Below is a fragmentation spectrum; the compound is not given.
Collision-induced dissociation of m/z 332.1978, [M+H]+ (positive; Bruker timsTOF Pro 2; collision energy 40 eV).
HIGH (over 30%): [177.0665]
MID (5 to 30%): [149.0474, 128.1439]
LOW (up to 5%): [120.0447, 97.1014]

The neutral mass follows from [M+H]+ as 332.1978 - 1.0073 = 331.1905 Da.
Only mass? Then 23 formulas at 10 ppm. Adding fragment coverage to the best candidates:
C11H25N9OS +0.7 ppm, 92%
C16H30NO4P -2.2 ppm, 90%
C17H30ClNO3 -2.7 ppm, 90%
C18H25N3O3 +2.8 ppm, 100%
C13H26ClN7O +5.4 ppm, 98%
Going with C18H25N3O3 here - most fragments fit it, +2.8 ppm off, RDBE 8.
Product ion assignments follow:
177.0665 C9H9N2O2+, loss of C9H17NO
149.0474 C8H7NO2+, loss of C10H19N2O
128.1439 C8H18N+, loss of C10H8N2O3
Annotated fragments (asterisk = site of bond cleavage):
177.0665 *CNc1ccc2oc(=O)n(C)c2c1
149.0474 *c1ccc2oc(=O)n(C)c2c1
128.1439 *N(C)CC1CCCCC1
The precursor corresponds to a C18H25N3O3 species with structure CN(CC1CCCCC1)C(=O)CNc1ccc2oc(=O)n(C)c2c1.
